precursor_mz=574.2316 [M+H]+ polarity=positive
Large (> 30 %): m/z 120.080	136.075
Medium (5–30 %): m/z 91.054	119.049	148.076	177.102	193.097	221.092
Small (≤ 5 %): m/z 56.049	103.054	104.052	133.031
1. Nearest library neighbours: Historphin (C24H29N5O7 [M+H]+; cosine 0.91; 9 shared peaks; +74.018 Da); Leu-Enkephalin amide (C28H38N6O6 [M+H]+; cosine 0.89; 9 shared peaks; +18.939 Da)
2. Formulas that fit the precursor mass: C27H35N5O7S (-2.4 ppm), C32H35ClF3NO3 (-2.5 ppm), C20H43ClF2N3O7PS (+4.8 ppm); 254 CHNOPSFCl formulas within 5 ppm
3. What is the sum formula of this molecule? C27H35N5O7S
4. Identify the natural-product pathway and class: Amino acids and Peptides / Small peptides
5. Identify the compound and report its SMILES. CSCCC(NC(=O)C(Cc1ccccc1)NC(=O)CNC(=O)CNC(=O)C(N)Cc1ccc(O)cc1)C(=O)O
6. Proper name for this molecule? MET-enkephalin
7. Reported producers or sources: Mytilus edulis
8. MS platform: Orbitrap ID-X
9. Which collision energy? NCE 60
